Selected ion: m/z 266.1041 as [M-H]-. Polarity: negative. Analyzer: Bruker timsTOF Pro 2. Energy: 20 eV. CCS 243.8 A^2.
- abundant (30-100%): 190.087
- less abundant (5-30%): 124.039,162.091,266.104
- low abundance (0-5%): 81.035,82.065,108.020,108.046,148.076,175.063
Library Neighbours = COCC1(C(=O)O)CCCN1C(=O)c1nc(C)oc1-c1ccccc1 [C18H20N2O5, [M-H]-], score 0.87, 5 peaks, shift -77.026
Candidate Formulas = C14H21NS2 (-0.6 ppm), C10H18FNO6 (-1.6 ppm), C13H17NO5 (+2.6 ppm), C11H22FNOS2 (-4.9 ppm), C11H14FN5O2 (-6.7 ppm); 15 CHNOPSFCl formulas within 10 ppm
Formula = C13H17NO5
Fragments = 190.087 C11H12NO2-; 162.091 C10H12NO-; 124.039 C6H6NO2-
Smiles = c1(C)ccoc1C(=O)N1CCCC1(COC)C(=O)O
